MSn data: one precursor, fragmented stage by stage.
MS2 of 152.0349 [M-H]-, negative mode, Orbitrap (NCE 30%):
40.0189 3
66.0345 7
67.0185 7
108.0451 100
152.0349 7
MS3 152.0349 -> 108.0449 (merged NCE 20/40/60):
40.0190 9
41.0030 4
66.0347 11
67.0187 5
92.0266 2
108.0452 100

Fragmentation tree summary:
C7H6NO3- -(CO2)-> C6H6NO-
Molecular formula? C7H7NO3. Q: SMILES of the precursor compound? Oc1cc(N)ccc1C(=O)O. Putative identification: 4-Aminosalicylic acid.
